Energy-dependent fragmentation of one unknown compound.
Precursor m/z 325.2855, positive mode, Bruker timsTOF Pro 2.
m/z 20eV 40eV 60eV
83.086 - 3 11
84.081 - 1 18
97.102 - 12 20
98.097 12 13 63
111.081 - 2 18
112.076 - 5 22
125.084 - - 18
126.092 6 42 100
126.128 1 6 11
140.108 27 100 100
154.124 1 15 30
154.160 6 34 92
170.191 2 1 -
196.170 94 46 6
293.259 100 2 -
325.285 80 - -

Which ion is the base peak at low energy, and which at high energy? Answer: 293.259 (C18H33N2O+) and 126.092 (C7H12NO+), respectively.
Give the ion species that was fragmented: [M+H]+. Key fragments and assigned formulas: 293.259 C18H33N2O+, 196.170 C12H22NO+, 154.160 C10H20N+, 154.124 C9H16NO+, 140.108 C8H14NO+, 126.128 C8H16N+, 126.092 C7H12NO+, 125.084 C7H11NO+. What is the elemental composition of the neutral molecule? C19H36N2O2. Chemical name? 3-(2,2-dimethylpropyl)-N-{2-[1-(methoxymethyl)cyclopropyl]ethyl}-2,2-dimethylpyrrolidine-1-carboxamide. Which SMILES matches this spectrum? COCC1(CCNC(=O)N2CCC(CC(C)(C)C)C2(C)C)CC1.
